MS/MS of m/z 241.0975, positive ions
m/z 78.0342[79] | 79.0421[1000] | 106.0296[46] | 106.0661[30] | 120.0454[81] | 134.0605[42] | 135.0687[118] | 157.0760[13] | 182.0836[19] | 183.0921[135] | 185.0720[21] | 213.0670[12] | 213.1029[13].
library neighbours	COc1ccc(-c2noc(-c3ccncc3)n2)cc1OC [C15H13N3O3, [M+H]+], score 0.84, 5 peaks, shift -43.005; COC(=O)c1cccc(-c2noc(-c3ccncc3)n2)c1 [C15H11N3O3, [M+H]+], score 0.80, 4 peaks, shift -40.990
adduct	[M+H]+
formula	C14H12N2O2
precursor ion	C14H13N2O2+
fragments	183.0921 C12H11N2+, 135.0687 C8H9NO+, 134.0605 C8H8NO+, 120.0454 C7H6NO+, 106.0661 C7H8N+, 106.0296 C6H4NO+, 79.0421 C5H5N+, 78.0342 C5H4N+
smiles	O=C(c1ccncc1)N1CCOc2ccccc21
instrument	Bruker timsTOF Pro 2
collision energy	40 eV
ccs	155.1
